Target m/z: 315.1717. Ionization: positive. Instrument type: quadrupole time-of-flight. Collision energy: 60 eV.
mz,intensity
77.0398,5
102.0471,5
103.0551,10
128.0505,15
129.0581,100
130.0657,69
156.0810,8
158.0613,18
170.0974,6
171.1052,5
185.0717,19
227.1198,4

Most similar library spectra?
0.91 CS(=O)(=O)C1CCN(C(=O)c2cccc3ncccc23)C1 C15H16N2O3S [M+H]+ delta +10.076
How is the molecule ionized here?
[M+H]+
Proposed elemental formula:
C18H22N2O3
Formula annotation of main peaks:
185.0717 C11H9N2O+, 158.0613 C10H8NO+, 130.0657 C9H8N+, 129.0581 C9H7N+, 128.0505 C9H6N+
Canonical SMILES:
COCC1CN(C(=O)c2ccc3ncccc3c2)CC(C)(C)O1
